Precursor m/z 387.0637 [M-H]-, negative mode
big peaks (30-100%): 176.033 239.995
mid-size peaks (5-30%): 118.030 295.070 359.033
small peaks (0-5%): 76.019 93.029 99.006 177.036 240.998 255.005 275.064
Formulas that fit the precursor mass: C16H15F3N2O4S (+1.3 ppm), C12H14F2N8OS2 (+2.5 ppm), C19H14F6S (-2.7 ppm), C14H15ClF2N6OS (+6.5 ppm), C14H23ClFO5PS (+8.6 ppm); 211 CHNOPSFCl formulas within 10 ppm
What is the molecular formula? C16H15F3N2O4S
Which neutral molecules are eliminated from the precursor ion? C2H4 (ethylene) to 359.033
Structure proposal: O=S(=O)(NC1CCOc2ccccc21)c1ccc(OCC(F)(F)F)nc1
Compound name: N-(3,4-dihydro-2H-1-benzopyran-4-yl)-6-(2,2,2-trifluoroethoxy)pyridine-3-sulfonamide
MS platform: Bruker timsTOF Pro 2
Collision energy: 40 eV
CCS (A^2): 184.6
